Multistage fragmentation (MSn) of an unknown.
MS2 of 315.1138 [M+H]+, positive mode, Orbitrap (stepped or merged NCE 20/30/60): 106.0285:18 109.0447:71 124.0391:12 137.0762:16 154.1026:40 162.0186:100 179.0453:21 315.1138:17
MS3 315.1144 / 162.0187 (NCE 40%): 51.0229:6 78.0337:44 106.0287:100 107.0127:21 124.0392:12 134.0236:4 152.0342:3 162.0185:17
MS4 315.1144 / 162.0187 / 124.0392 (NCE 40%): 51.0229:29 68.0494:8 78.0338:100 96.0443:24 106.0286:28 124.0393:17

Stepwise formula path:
C17H16FN2O3+, minus C9H12FN gives C8H4NO3+
Q: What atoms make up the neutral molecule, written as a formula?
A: C17H15FN2O3
Q: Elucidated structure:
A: CC(CNC(=O)c1cccc2[nH]c(=O)oc12)c1cccc(F)c1
